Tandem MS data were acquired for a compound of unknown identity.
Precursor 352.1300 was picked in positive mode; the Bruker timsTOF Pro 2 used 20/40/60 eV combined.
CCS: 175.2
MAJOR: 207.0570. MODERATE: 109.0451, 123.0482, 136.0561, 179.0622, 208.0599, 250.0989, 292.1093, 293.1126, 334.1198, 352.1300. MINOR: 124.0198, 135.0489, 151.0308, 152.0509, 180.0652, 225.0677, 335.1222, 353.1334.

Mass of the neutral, [M+H]+ basis: 352.1300 - 1.0073 = 351.1227 Da
Of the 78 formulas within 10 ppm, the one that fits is C16H18FN3O5 (-0.9 ppm, RDBE 9).
Top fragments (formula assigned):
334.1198 C16H17FN3O4+, loss of water (H2O)
292.1093 C14H15FN3O3+, loss of acetic acid (C2H4O2)
207.0570 C10H8FN2O2+, loss of C6H11NO3
179.0622 C9H8FN2O+, loss of C7H11NO4
109.0451 C7H6F+, loss of C9H13N3O5; fluorobenzyl
The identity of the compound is O=C(O)CC1COCCN1C(=O)c1cc(N2CCNC2=O)ccc1F, formula C16H18FN3O5.
